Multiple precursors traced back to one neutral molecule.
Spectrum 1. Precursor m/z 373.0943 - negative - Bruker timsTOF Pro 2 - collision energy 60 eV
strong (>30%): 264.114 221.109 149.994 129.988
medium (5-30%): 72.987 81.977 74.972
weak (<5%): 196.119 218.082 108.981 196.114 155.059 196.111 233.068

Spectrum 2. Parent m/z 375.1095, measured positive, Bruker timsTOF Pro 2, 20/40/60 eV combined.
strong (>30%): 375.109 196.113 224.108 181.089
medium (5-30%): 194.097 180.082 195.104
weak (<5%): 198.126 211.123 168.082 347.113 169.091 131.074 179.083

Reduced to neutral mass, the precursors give 374.1016 from 373.0943 as [M-H]-; 374.1022 from 375.1095 as [M+H]+.
Composition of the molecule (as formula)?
C18H16F2N4OS
Label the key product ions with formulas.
from the [M-H]- precursor, 149.994 C3H2F2N3S-; 129.988 C3HFN3S-
What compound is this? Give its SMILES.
Cc1ccc2nc3c(c(C(=O)Nc4nnc(C(F)F)s4)c2c1)CCCC3
